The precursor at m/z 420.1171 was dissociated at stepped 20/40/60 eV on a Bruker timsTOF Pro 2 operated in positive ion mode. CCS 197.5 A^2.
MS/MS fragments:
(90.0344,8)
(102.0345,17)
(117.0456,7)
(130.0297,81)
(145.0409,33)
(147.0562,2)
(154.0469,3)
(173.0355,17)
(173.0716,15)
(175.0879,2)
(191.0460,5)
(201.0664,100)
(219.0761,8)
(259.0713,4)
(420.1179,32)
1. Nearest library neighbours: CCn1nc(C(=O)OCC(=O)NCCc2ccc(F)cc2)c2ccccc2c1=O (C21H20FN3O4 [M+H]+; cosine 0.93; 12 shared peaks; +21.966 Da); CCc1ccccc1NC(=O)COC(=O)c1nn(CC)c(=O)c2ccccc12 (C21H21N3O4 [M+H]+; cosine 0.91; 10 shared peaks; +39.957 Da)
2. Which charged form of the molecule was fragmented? [M+H]+
3. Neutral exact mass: 419.1093
4. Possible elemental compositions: C11H18F4N7O4P (+1.0 ppm), C20H16F3N3O4 (+1.3 ppm), C15H31ClNO4PS2 (-5.3 ppm); 205 CHNOPSFCl formulas within 10 ppm
5. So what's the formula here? C20H16F3N3O4
6. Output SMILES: CCn1nc(C(=O)OCC(=O)Nc2ccccc2C(F)(F)F)c2ccccc2c1=O
7. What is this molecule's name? {[2-(trifluoromethyl)phenyl]carbamoyl}methyl 3-ethyl-4-oxo-3,4-dihydrophthalazine-1-carboxylate
